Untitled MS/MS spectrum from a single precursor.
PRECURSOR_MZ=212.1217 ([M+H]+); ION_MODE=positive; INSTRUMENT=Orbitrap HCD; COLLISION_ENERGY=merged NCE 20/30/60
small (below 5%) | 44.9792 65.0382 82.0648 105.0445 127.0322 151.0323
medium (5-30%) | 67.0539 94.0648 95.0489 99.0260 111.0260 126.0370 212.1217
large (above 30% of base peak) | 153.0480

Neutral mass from [M+H]+: 212.1217 - 1.0073 = 211.1144 Da.
We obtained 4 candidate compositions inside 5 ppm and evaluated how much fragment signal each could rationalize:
C10H17N3S +0.5 ppm, 95%
C9H19ClFNO +2.4 ppm, 2%
C8H19FNO2P +3.2 ppm, 0%
C7H18FN3OS -4.9 ppm, 1%
The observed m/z 126.0370 matches C6H8NS+, which is contained in C10H17N3S and absent from C9H19ClFNO.
Record: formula C10H17N3S; mass accuracy +0.5 ppm; RDBE 4; chosen by fragment support.
Fragment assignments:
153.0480 C7H9N2S+, loss of C3H9N
151.0323 C7H7N2S+, loss of C3H11N
127.0322 C5H7N2S+, loss of C5H11N
126.0370 C6H8NS+, loss of C4H10N2
82.0648 C5H8N+, loss of C5H10N2S
67.0539 C5H7+, loss of C5H11N3S
Substructures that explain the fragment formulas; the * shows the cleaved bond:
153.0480 *C1CCc2nc(N)sc2C1
151.0323 *C1CCc2nc(N)sc2C1
What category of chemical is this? Organonitrogen compounds / Amines
So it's CCCNC1CCc2nc(N)sc2C1, which fits C10H17N3S.
